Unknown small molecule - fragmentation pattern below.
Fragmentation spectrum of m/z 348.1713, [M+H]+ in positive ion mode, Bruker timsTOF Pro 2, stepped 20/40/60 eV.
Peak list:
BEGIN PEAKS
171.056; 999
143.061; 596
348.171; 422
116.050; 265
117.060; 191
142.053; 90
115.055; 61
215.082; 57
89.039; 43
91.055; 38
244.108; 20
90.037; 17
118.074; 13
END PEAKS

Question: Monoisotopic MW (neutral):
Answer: 347.1634
Question: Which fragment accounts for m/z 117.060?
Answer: C8H7N+
Question: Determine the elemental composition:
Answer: C21H21N3O2
Question: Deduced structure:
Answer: c1(C(=O)N2CCOC(Cc3ccccc3)C2)cccc(-n2cccn2)c1
